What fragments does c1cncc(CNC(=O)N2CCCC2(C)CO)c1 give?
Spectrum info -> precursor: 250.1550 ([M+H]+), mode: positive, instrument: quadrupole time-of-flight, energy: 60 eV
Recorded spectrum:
m/z 80.0503 (3) 92.0500 (12) 93.0579 (100) 135.0557 (33).
Collision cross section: 161.4
